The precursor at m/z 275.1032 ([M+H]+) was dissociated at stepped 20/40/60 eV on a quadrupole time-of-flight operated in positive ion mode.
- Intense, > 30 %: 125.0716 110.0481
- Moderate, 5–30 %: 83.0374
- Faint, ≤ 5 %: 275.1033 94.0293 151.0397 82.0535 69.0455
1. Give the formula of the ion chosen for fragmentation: C14H15N2O4+
2. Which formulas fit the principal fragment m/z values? 125.0716 C6H9N2O+, 110.0481 C5H6N2O+
3. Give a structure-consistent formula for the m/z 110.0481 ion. C5H6N2O+
4. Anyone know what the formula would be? C14H14N2O4
5. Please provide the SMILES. c1(OC)ccc(C(=O)Nc2cnccc2OC)c(O)c1
6. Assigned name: 2-hydroxy-4-methoxy-N-(4-methoxypyridin-3-yl)benzamide
